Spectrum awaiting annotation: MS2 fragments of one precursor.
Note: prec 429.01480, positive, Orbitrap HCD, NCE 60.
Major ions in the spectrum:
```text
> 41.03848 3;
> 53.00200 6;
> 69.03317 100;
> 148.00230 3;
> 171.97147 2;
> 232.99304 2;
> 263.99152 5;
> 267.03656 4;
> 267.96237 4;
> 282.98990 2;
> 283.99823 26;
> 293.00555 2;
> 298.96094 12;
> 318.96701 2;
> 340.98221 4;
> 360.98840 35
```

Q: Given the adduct [M+H]+, what is the neutral mass? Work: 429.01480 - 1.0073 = 428.0075 Da.
Formula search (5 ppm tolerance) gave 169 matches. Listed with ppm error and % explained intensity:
C10H5F5N8O4S +0.1 ppm, 100%
C14H9FN4O9S +0.2 ppm, 100%
C18H9F5N2OS2 -0.3 ppm, 100%
C17H12Cl2F2N4OS -0.4 ppm, 98%
C15H13N2O9PS -1.0 ppm, 100%
Fragment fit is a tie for C17H12Cl2F2N4OS and C10H5F5N8O4S. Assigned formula C17H12Cl2F2N4OS (-0.4 ppm, RDBE 12).
Assign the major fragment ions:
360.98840 C13H9Cl2F2N4S+, loss of C4H4O
340.98221 C13H8Cl2FN4S+, loss of C4H5FO
69.03317 C4H5O+, loss of C13H8Cl2F2N4S
53.00200 C3HO+, loss of C14H12Cl2F2N4S
Proposed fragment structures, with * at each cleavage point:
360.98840 *Nc1ncc(-c2cc(C(F)F)nn2-c2c(Cl)cccc2Cl)s1
69.03317 *C(=O)C1CC1
Output: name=BMS-3; formula=C17H12Cl2F2N4OS; smiles=O=C(Nc1ncc(-c2cc(C(F)F)nn2-c2c(Cl)cccc2Cl)s1)C1CC1
